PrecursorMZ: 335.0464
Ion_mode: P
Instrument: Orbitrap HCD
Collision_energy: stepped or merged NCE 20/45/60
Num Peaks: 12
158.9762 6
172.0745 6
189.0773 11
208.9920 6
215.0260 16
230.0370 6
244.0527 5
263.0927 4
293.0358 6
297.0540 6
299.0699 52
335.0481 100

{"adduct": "[M+H]+", "neutral_mass": "334.0388", "formula": "C15H12Cl2N4O", "groups": "ketone, benzene ring, aryl chloride", "smiles": "O=C1CCCC2=C1C(c1ccc(Cl)cc1Cl)n1ncnc1N2"}
